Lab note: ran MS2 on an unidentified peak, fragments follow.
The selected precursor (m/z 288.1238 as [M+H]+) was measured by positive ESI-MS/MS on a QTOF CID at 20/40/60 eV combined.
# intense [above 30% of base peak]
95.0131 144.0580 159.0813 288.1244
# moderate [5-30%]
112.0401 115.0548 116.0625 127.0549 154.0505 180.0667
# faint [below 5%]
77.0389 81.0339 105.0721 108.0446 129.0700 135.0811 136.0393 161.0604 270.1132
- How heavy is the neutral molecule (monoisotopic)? 287.1158
- Annotated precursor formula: C16H18NO4+
- Fragment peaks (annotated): 159.0813 C11H11O+; 154.0505 C7H8NO3+; 144.0580 C10H8O+; 127.0549 C10H7+; 116.0625 C9H8+; 115.0548 C9H7+; 112.0401 C5H6NO2+; 95.0131 C5H3O2+
- Assign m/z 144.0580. C10H8O+
- Which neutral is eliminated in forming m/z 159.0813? C5H7NO3
- Write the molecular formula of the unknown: C16H17NO4
- Ring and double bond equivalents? 9
- Detected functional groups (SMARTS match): amide, alcohol, methoxy, benzene ring, pyrrolidine, furan
- SMILES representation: O=C(c1ccco1)N1CC(O)CC1c1cccc(OC)c1
